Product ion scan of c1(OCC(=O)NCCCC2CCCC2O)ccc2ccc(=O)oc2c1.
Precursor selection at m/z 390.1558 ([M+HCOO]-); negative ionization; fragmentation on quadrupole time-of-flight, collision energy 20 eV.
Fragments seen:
344.149 (999, C19H22NO5-), 286.146 (921, C17H20NO3-), 161.026 (594, C9H5O3-), 175.041 (392, C10H7O3-), 75.011 (134), 160.039 (98), 174.030 (93)
